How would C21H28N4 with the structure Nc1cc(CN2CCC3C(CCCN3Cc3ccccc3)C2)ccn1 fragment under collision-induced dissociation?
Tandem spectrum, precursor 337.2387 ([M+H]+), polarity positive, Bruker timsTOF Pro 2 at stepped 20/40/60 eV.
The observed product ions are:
strong (>30%): 337.239 [C21H29N4+] 91.055 [C7H7+]
medium (5-30%): 230.166 [C14H20N3+] 200.144 [C14H18N+] 204.150 [C12H18N3+]
weak (<5%): 150.104 [C8H12N3+] 107.061 [C6H7N2+] 80.051 [C5H6N+] 160.113 [C11H14N+] 121.077 [C7H9N2+] 176.119 [C10H14N3+] 202.161 [C14H20N+] 162.102 [C9H12N3+] 108.069 [C6H8N2+]
